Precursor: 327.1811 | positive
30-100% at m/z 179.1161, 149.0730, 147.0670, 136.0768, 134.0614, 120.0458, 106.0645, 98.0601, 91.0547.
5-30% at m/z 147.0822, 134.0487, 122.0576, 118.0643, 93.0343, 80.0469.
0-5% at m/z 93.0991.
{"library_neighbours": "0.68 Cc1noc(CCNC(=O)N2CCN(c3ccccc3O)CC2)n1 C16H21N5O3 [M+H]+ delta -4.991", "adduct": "[M+H]+", "formula": "C18H22N4O2", "name": "4-(3-hydroxyphenyl)-N-[1-(pyridin-3-yl)ethyl]piperazine-1-carboxamide", "smiles": "CC(NC(=O)N1CCN(c2cccc(O)c2)CC1)c1cccnc1", "instrument": "Bruker timsTOF Pro 2", "collision_energy": "60 eV", "ccs": "234.6"}
